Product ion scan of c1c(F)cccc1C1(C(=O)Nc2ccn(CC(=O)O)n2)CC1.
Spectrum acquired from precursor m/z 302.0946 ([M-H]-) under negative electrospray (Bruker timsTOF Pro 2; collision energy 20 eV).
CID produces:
# Peak m/z	Abund
135.062	14
178.067	100
203.062	2
210.093	3
211.088	33
238.099	92
258.104	34
302.094	49
